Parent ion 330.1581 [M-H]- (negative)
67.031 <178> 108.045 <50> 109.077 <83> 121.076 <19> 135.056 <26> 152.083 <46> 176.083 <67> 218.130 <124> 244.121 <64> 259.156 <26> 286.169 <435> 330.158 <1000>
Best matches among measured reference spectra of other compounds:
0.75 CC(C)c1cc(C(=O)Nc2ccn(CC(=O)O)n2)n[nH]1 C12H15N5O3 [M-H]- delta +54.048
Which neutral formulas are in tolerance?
C13H22FN5O4 (-0.6 ppm), C14H26N3O4P (-2.2 ppm), C16H21N5O3 (+2.8 ppm), C16H29NO2S2 (+4.2 ppm); 35 CHNOPSFCl formulas within 10 ppm
Empirical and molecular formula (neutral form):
C16H21N5O3
Can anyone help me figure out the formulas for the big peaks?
286.169 C15H20N5O-; 218.130 C12H16N3O-; 67.031 C3H3N2-
Annotated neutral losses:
CO2 (carbon dioxide) to 286.169
Canonical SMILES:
CCCn1nccc1C(=O)N1CCC(n2cc(C(=O)O)cn2)CC1
Instrument:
Bruker timsTOF Pro 2
Collision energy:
20 eV
CCS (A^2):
194.6
